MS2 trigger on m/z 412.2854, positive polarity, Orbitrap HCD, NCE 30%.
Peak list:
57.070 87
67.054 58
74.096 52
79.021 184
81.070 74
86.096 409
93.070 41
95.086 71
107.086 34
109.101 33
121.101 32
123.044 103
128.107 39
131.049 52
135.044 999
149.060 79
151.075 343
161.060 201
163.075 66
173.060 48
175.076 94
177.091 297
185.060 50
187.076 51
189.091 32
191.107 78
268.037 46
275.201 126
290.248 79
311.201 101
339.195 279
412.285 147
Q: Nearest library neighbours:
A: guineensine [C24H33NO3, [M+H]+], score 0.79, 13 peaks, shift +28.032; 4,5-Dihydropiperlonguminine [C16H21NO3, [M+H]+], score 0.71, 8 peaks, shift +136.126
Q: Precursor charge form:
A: [M+H]+
Q: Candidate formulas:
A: C21H40F3NOS (-0.4 ppm), C26H37NO3 (+1.9 ppm), C17H42N5O2PS (-3.8 ppm); 18 CHNOPSFCl formulas within 5 ppm
Q: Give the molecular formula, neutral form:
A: C26H37NO3
Q: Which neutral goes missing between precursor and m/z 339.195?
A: C4H11N
Q: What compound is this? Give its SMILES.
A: CC(C)CNC(=O)C=CC=CCCCCCCCCC=Cc1ccc2c(c1)OCO2
Q: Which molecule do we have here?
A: Brachystamide b
Q: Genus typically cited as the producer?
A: Piper
